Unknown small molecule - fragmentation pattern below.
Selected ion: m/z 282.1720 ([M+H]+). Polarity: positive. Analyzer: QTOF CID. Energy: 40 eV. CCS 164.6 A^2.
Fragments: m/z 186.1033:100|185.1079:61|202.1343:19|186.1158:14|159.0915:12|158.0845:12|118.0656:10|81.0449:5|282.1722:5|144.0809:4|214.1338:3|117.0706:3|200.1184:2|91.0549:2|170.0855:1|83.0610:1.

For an [M+H]+ ion, the uncharged species has mass 282.1720 - 1.0073 = 281.1647 Da.
The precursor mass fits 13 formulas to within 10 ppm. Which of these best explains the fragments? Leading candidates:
C16H19N5 +2.4 ppm, 99%
C8H23N7O2S +4.7 ppm, 67%
C11H25FN3O2P -7.5 ppm, 36%
C13H23N5S -9.6 ppm, 33%
The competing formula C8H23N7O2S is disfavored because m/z 202.1343, explained by C16H19N5 as C12H16N3+, is not a subformula ion of it.
C16H19N5 was retained as the molecular formula: +2.4 ppm, RDBE 10, best fragment agreement.
Identify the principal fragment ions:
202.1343 C12H16N3+, loss of C4H4N2
186.1158 C12H14N2+, loss of C4H6N3
186.1033 C11H12N3+, loss of C5H8N2
185.1079 C12H13N2+, loss of C4H7N3
159.0915 C10H11N2+, loss of C6H9N3
Bond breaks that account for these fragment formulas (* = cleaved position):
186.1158 *C(C)c1ccc(-n2ccnc2C)cc1
185.1079 *C(C)c1ccc(-n2ccnc2C)cc1
159.0915 *c1ccc(-n2ccnc2C)cc1
Verdict: {1-[4-(2-methyl-1H-imidazol-1-yl)phenyl]ethyl}[(1H-pyrazol-3-yl)methyl]amine, formula C16H19N5, SMILES Cc1nccn1-c1ccc(C(C)NCc2cc[nH]n2)cc1.
